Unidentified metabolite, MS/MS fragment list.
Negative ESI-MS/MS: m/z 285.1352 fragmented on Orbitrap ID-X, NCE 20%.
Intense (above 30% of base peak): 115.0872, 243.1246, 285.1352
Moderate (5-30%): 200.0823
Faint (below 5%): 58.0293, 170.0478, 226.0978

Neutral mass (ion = [M-H]-): 285.1352 + 1.0073 = 286.1425 Da.
We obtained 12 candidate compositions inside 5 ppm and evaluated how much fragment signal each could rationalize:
C15H18N4O2 -1.7 ppm, 100%
C7H20ClFN8O -2.7 ppm, 99%
C10H18F4N4O +2.8 ppm, 100%
C8H15FN10O +3.6 ppm, 99%
Result: C15H18N4O2 (-1.7 ppm, RDBE 9). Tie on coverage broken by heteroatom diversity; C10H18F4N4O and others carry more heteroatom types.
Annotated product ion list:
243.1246 C13H15N4O-, loss of ketene (C2H2O)
226.0978 C13H12N3O-, loss of C2H5NO
200.0823 C11H10N3O-, loss of C4H7NO
115.0872 C5H11N2O-, loss of C10H6N2O
58.0293 C2H4NO-, loss of C13H13N3O
Structural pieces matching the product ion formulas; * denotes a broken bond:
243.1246 *NCCN(C)C(=O)c1ccccc1-c1ncc[nH]1
226.0978 *CCN(C)C(=O)c1ccccc1-c1ncc[nH]1
200.0823 *N(C)C(=O)c1ccccc1-c1ncc[nH]1
115.0872 *N(C)CCNC(C)=O
We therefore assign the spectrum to CC(=O)NCCN(C)C(=O)c1ccccc1-c1ncc[nH]1, a compound of formula C15H18N4O2.
